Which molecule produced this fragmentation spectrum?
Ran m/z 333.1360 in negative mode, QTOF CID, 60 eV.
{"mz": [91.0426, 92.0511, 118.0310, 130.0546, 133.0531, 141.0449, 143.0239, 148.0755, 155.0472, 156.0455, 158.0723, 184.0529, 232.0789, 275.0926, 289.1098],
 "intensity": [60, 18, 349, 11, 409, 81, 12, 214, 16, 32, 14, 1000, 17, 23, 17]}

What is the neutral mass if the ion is [M-H]-? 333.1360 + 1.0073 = 334.1433 Da.
Formula: C19H18N4O2, +0.9 ppm, RDBE 13 (one of 56 candidates at 10 ppm).
Given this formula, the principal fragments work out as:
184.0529 C10H6N3O-, loss of C9H11NO
148.0755 C9H10NO-, loss of C10H7N3O
141.0449 C9H5N2-, loss of C10H12N2O2
118.0310 C7H4NO-, loss of C12H13N3O
91.0426 C6H5N-, loss of C13H12N3O2
Which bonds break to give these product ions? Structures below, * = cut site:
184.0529 *C(=O)Nc1ccc(-c2cc[nH]n2)cc1
148.0755 *c1ccc(N(C)C(C)=O)cc1
141.0449 *c1ccc(-c2cc[nH]n2)cc1
91.0426 *Nc1ccc(*)cc1
Hit: 4-(N-methylacetamido)-N-[4-(1H-pyrazol-3-yl)phenyl]benzamide, C19H18N4O2, CC(=O)N(C)c1ccc(C(=O)Nc2ccc(-c3cc[nH]n3)cc2)cc1
